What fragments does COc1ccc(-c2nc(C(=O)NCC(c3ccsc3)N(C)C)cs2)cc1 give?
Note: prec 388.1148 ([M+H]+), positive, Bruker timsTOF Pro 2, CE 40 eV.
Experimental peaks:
325.0470 8 "C17H13N2OS2+"
236.0386 5
218.0280 100 "C11H8NO2S+"
190.0327 12 "C10H8NOS+"
146.0607 13
Collision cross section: 198.5
